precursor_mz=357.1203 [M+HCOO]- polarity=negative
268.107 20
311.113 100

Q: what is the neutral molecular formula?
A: C16H16N4O3
Q: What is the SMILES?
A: CC(=O)Nc1ccc(NC(=O)c2ccc(NC(N)=O)cc2)cc1
Q: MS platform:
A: Orbitrap ID-X
Q: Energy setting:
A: NCE 15
